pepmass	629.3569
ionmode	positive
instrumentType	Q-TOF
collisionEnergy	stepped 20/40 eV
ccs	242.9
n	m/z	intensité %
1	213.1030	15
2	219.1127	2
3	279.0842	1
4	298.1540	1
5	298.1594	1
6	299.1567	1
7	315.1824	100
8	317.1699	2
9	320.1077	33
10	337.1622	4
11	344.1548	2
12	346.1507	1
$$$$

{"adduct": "[2M+H]+", "formula": "C17H22N4O2", "fragments": "315.1824 C17H23N4O2+, 213.1030 C13H13N2O+", "smiles": "Cc1cc(C)n(Cc2ccc(C(=O)NCCCC(N)=O)cc2)n1"}
